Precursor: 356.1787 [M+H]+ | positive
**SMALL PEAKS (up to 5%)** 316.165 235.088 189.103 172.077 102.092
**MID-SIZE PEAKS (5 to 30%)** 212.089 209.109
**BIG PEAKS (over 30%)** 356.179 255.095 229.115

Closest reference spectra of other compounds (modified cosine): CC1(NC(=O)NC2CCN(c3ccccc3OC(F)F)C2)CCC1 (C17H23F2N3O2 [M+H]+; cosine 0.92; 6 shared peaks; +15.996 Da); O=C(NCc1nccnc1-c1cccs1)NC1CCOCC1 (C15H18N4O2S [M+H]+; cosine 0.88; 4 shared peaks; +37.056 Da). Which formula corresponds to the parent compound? C17H23F2N3O3. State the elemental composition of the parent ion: C17H24F2N3O3+. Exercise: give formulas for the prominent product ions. 255.095 C12H13F2N2O2+, 229.115 C11H15F2N2O+, 212.089 C11H12F2NO+. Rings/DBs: 7. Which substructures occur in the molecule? aniline nitrogen, urea, benzene ring, pyrrolidine. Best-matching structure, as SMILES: O=C(NC1CCOCC1)NC1CCN(c2ccccc2OC(F)F)C1. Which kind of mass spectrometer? Bruker timsTOF Pro 2. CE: 20 eV. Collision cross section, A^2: 182.0.
